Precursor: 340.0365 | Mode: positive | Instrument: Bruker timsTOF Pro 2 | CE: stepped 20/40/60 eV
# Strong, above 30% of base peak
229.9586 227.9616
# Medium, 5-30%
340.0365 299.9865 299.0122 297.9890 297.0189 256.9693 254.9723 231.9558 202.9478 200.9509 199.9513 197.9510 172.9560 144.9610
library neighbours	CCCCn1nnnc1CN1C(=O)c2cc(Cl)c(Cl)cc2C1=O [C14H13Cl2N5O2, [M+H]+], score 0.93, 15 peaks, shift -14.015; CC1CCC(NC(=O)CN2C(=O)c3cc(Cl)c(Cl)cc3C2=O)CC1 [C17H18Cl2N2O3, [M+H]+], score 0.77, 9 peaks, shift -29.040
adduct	[M+H]+
candidate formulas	C13H11Cl2N5O2 (+0.7 ppm), C8H16ClF2N3O3S2 (+0.8 ppm), C8H14Cl2F3N5S (-2.0 ppm), C11H12F3N3O2S2 (-9.1 ppm); 108 CHNOPSFCl formulas within 10 ppm
formula	C13H11Cl2N5O2
rdbe	10
smiles	CCCn1nnnc1CN1C(=O)c2cc(Cl)c(Cl)cc2C1=O
